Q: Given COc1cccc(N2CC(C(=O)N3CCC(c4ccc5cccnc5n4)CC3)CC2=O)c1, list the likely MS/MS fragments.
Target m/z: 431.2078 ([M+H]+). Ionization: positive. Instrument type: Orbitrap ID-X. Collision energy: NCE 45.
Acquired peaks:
{"mass_to_charge": [308.139,296.139,268.144,214.134,212.118,197.107,136.076], "relInt": [0.02,1.00,0.22,0.06,0.03,0.31,0.30], "assignment": ["C18H18N3O2+","C17H18N3O2+","C16H18N3O+","C13H16N3+","C13H14N3+","C13H13N2+","C8H10NO+"]}
